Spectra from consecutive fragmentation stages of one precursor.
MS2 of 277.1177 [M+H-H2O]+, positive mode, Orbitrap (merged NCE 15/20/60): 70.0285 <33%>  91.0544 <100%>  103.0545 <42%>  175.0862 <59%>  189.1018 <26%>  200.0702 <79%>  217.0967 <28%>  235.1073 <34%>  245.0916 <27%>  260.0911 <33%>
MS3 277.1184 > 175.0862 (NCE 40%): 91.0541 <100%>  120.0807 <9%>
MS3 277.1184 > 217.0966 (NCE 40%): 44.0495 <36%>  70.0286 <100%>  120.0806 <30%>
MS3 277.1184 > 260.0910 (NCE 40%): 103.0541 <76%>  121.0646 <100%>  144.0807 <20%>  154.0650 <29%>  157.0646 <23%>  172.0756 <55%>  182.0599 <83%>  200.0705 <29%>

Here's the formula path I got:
C14H17N2O4+ -(C4H6O3)-> C10H11N2O+
C14H17N2O4+ -(C2H4O2)-> C12H13N2O2+
C14H17N2O4+ -(H3N)-> C14H14NO4+
- Based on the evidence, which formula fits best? C14H18N2O5
- Compound: aspartame
- Suggested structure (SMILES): COC(=O)C(Cc1ccccc1)NC(=O)C(N)CC(=O)O
